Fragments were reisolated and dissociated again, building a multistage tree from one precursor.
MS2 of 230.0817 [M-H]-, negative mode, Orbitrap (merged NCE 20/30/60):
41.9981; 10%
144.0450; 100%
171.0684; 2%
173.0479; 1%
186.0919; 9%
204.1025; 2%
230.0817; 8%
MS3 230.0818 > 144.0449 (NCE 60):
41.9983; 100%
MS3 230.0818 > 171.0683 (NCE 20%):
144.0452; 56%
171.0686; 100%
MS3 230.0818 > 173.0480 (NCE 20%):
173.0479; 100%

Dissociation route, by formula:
C13H12NO3- -(C4H6O2)-> C9H6NO-
C13H12NO3- -(C2H3O2)-> C11H9NO-
C13H12NO3- -(C3H5O)-> C10H7NO2-
Q: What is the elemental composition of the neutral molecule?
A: C13H13NO3
Q: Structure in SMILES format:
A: CC(C)n1cc(C(=O)O)c2ccccc2c1=O
